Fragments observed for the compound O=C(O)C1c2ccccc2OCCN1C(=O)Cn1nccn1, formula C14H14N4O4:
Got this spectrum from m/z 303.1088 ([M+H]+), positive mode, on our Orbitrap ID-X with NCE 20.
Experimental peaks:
+++, over 30% at m/z 257.1032 [C13H13N4O2+].
++, 5 to 30% at m/z 153.0770 [C6H9N4O+] 148.0756 [C9H10NO+].
+, up to 5% at m/z 133.0284 [C8H5O2+] 165.0068.
